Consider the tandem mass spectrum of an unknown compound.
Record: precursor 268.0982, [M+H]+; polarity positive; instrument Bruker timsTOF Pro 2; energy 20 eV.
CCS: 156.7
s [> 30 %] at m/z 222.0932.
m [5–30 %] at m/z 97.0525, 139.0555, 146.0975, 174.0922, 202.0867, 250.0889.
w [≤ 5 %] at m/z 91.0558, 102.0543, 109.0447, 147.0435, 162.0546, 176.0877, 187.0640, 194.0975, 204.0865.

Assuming [M+H]+, subtracting the adduct gives 268.0982 - 1.0073 = 267.0909 Da for the neutral.
Got 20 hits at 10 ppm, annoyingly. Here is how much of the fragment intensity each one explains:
C13H14FNO4 +0.9 ppm, 99%
C7H18N5O2PS -3.6 ppm, 99%
C7H15FN5O3P +4.8 ppm, 99%
C11H11F2N5O -8.4 ppm, 100%
Coverage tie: C13H14FNO4 and C11H11F2N5O. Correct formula C13H14FNO4, mass error +0.9 ppm, RDBE 7.
Assigned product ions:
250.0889 C13H13FNO3+, loss of water (H2O)
222.0932 C12H13FNO2+, loss of formic acid (or H2O + CO) (CH2O2)
202.0867 C12H12NO2+, loss of CH3FO2
139.0555 C8H8FO+, loss of C5H7NO3
97.0525 C5H7NO+, loss of C8H8FO3
Q: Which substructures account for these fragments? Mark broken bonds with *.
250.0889 *C(=O)C1(NC(=O)COc2cc(C)ccc2F)CC1
222.0932 *C1(NC(=O)COc2cc(C)ccc2F)CC1
202.0867 *c1ccc(C)cc1OCC(=O)NC1(*)CC1
139.0555 *COc1cc(C)ccc1F
Taken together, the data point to 1-[2-(2-fluoro-5-methylphenoxy)acetamido]cyclopropane-1-carboxylic acid (C13H14FNO4; Cc1ccc(F)c(OCC(=O)NC2(C(=O)O)CC2)c1).
